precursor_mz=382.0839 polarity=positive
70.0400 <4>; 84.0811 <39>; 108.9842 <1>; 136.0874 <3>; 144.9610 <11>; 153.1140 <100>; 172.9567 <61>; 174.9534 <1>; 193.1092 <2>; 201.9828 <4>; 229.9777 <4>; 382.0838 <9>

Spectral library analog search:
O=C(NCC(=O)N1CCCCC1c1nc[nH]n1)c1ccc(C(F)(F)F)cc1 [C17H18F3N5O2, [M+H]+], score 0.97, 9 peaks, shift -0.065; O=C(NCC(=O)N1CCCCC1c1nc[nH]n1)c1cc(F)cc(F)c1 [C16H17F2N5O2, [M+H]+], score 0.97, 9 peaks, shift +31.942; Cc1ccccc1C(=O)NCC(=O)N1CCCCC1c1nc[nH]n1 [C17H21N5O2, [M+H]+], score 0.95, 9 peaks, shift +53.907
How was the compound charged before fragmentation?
[M+H]+
Formulas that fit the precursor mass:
C10H14F3N9S2 (+0.1 ppm), C16H17Cl2N5O2 (+1.8 ppm), C11H22ClF2N3O3S2 (+1.9 ppm); 158 CHNOPSFCl formulas within 10 ppm
Suggest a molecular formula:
C16H17Cl2N5O2
Formula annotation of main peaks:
172.9567 C7H3Cl2O+; 153.1140 C7H13N4+; 84.0811 C5H10N+
Diagnostic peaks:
84.0811 = tetrahydropyridinium (piperidine type)
Best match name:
3,4-dichloro-N-{2-oxo-2-[2-(1H-1,2,4-triazol-3-yl)piperidin-1-yl]ethyl}benzamide
Best-matching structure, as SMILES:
O=C(NCC(=O)N1CCCCC1c1nc[nH]n1)c1ccc(Cl)c(Cl)c1
Which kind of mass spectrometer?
Bruker timsTOF Pro 2
Collision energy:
20/40/60 eV combined
Collision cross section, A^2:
190.0
